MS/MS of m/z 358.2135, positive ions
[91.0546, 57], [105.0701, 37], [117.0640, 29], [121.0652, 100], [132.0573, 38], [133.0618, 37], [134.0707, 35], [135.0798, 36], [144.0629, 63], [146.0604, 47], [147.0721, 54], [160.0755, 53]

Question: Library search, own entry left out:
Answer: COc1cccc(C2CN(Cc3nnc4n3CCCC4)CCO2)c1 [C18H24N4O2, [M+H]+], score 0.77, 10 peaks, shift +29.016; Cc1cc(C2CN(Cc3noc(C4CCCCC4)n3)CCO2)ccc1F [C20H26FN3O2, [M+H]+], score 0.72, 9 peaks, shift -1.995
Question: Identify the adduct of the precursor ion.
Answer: [M+H]+
Question: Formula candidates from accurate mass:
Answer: C20H27N3O3 (+2.7 ppm), C18H29F2N3S (+3.4 ppm), C14H28N7O2P (+5.6 ppm), C13H24FN9O2 (+7.1 ppm); 41 CHNOPSFCl formulas within 10 ppm
Question: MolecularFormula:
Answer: C20H27N3O3
Question: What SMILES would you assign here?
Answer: C1CCCC(c2nc(CN3CCOC(c4cccc(OC)c4)C3)no2)C1
Question: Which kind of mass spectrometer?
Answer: Bruker timsTOF Pro 2
Question: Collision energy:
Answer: 60 eV
Question: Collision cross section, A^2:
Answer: 197.7
